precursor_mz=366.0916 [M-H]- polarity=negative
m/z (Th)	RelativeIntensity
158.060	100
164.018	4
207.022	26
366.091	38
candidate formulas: C19H17N3O3S (-0.5 ppm), C11H21N5O5S2 (+1.3 ppm), C12H22N3O6PS (+5.9 ppm), C14H23ClFN3OS2 (+9.2 ppm); 117 CHNOPSFCl formulas within 10 ppm
formula: C19H17N3O3S
smiles: Cc1oc(-c2cccs2)nc1C(=O)NC(C)c1ccc2c(c1)CC(=O)N2
instrument: Bruker timsTOF Pro 2
collision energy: 20 eV
ccs: 204.2
